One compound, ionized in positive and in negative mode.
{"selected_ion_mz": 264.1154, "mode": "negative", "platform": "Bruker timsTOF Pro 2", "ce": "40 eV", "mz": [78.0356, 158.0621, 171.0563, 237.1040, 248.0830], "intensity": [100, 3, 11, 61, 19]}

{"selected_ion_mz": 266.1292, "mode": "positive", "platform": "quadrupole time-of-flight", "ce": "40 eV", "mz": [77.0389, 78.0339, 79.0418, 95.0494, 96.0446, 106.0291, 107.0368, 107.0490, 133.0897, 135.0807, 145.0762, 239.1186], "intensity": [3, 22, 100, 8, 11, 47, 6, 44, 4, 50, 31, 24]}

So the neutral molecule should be 265.1227 from 264.1154 as [M-H]-; 265.1219 from 266.1292 as [M+H]+.
Formula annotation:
C16H15N3O
Annotate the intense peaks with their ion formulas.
from the [M-H]- precursor, 248.0830 C15H10N3O-; 237.1040 C15H13N2O-; 171.0563 C10H7N2O-; 158.0621 C10H8NO-; 78.0356 C5H4N-
What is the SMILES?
CC(C)(C#N)c1ccc(NC(=O)c2ccncc2)cc1
